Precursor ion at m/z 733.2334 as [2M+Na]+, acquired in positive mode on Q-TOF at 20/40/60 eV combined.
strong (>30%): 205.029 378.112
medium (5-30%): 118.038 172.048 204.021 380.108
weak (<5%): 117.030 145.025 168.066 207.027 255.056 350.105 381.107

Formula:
C16H17N7OS
Fragment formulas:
378.112 C16H17N7NaOS+, 204.021 C7H7N3NaOS+, 172.048 C7H7N3NaO+, 118.038 C4H5N3Na+
Detected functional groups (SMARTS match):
amide; thioether; benzene ring; pyrimidine
SMILES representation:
Cc1ccc(-n2nnnc2SC(C)C(=O)Nc2ncccn2)c(C)c1
